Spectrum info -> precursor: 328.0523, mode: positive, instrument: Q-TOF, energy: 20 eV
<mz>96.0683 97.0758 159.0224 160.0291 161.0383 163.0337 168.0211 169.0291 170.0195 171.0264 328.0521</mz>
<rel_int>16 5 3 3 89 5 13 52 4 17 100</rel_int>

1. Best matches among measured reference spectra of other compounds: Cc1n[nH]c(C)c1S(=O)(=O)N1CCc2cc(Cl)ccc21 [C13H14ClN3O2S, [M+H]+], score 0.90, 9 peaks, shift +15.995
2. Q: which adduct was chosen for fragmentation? [M+H]+
3. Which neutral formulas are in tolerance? C13H14ClN3O3S (+1.8 ppm), C10H12ClF6NO2 (-3.2 ppm), C17H5F4N3 (+9.4 ppm); 93 CHNOPSFCl formulas within 10 ppm
4. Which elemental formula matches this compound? C13H14ClN3O3S
5. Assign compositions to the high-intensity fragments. 168.0211 C8H7ClNO+, 159.0224 C5H7N2O2S+, 97.0758 C5H9N2+, 96.0683 C5H8N2+
6. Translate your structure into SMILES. Cc1n[nH]c(C)c1S(=O)(=O)N1CCOc2ccc(Cl)cc21
